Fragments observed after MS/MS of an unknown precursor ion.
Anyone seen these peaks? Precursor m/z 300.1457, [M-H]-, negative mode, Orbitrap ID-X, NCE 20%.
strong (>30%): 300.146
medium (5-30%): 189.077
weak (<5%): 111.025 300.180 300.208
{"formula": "C15H19N5O2", "smiles": "C(=O)(NC1CCCC1)c1cnn(-c2nc(=O)cc(C)[nH]2)c1C"}
